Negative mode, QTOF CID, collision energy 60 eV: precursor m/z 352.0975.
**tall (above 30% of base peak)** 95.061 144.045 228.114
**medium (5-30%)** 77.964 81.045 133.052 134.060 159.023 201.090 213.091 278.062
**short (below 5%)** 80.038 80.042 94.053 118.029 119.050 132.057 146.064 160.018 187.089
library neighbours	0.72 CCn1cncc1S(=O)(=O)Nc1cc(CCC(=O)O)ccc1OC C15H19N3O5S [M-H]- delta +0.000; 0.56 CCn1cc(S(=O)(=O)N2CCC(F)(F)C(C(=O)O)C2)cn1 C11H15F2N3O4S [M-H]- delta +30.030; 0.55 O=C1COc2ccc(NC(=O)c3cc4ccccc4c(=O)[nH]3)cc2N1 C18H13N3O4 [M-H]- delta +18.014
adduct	[M-H]-
neutral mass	353.1045
formula	C15H19N3O5S
precursor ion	C15H18N3O5S-
fragments	278.062 C12H12N3O3S-, 159.023 C5H7N2O2S-, 134.060 C8H8NO-, 95.061 C5H7N2-, 81.045 C4H5N2-
smiles	COc1ccc(CCC(=O)O)cc1NS(=O)(=O)c1cnc(C)n1C
name	3-[3-(1,2-dimethyl-1H-imidazole-5-sulfonamido)-4-methoxyphenyl]propanoic acid
